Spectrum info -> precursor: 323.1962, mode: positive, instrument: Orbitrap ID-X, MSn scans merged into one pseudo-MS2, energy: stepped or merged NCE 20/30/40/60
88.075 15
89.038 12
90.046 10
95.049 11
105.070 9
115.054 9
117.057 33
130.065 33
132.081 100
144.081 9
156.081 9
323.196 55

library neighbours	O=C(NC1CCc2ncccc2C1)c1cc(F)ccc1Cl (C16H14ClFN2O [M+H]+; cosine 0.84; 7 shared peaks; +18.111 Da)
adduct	[M+H]+
formula	C17H26N2O4
groups	alcohol; methoxy; tertiary amine; benzene ring; indole
name	1-[(2-HYDROXY-3-METHOXYPROPYL)(2-HYDROXYETHYL)AMINO]-3-(1H-INDOL-1-YL)PROPAN-2-OL
smiles	COCC(O)CN(CCO)CC(O)Cn1ccc2ccccc21
